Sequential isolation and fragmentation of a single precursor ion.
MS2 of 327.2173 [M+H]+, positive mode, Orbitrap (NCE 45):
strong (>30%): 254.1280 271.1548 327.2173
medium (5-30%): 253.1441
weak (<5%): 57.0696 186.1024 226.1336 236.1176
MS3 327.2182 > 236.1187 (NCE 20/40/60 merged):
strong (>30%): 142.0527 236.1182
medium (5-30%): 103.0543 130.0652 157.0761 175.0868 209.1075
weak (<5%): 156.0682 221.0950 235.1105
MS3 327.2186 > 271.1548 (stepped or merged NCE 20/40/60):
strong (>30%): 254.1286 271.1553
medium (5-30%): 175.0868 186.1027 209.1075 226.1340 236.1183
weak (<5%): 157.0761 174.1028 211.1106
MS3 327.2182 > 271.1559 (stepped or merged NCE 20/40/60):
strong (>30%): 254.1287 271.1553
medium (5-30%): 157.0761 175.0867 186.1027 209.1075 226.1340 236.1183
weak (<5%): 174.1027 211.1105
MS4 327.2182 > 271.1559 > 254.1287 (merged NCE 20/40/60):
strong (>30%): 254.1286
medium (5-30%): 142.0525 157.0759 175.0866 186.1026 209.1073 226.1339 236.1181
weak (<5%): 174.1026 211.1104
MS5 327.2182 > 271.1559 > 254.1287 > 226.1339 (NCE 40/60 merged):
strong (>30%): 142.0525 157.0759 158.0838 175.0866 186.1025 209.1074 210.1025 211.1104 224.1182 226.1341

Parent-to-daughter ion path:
C19H27N4O+ -(C4H13NO)-> C15H14N3+
C19H27N4O+ -(C4H8)-> C15H19N4O+ -(H3N)-> C15H16N3O+ -(CO)-> C14H16N3+
1. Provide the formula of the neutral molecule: C19H26N4O
2. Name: N-tert-butyl-1-(5,7-dimethyl-1,8-naphthyridin-2-yl)pyrrolidine-3-carboxamide
3. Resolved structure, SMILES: Cc1cc(C)c2ccc(N3CCC(C(=O)NC(C)(C)C)C3)nc2n1
